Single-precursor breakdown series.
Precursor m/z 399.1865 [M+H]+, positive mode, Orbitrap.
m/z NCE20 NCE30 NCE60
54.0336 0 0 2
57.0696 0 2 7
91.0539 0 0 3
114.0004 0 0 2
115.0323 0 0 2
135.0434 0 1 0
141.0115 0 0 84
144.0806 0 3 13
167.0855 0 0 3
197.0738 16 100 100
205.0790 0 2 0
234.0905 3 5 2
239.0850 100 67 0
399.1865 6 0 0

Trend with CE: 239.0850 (C11H15N2O2S+) dominant early, 197.0738 (C9H13N2OS+) dominant late.
{"formula": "C21H26N4O2S", "smiles": "CC(=O)N(CC(C)C)c1nc(C)c(C(=O)NCCc2c[nH]c3ccccc23)s1"}
